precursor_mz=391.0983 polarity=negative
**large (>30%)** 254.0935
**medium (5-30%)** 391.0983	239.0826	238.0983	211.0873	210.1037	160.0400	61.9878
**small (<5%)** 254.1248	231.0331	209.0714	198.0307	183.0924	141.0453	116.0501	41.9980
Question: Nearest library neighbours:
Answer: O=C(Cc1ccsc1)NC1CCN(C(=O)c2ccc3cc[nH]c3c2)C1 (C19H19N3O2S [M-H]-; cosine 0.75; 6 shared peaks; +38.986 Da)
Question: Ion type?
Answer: [M-H]-
Question: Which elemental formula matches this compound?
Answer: C21H17ClN4O2
Question: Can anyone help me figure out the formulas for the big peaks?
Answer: 211.0873 C13H11N2O-; 198.0307 C10H4N3O2-; 141.0453 C9H5N2-; 116.0501 C8H6N-
Question: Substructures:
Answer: amide; benzene ring; indole; pyrrolidine; aryl chloride
Question: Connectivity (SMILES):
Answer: O=C(c1cccc2[nH]ccc12)N1CCCC1c1nc(-c2cccc(Cl)c2)no1
Question: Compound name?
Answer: 4-{2-[3-(3-CHLOROPHENYL)-1,2,4-OXADIAZOL-5-YL]PYRROLIDINE-1-CARBONYL}-1H-INDOLE
Question: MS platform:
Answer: Orbitrap ID-X
Question: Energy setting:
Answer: 30% (normalized)
